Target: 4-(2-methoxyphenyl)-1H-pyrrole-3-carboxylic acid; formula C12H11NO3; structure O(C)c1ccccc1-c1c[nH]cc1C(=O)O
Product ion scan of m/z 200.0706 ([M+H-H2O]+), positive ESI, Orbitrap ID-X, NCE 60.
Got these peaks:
102.046 <100> 142.041 <71> 185.047 <69> 157.052 <40> 129.057 <37> 130.041 <29> 158.036 <22> 115.054 <19>
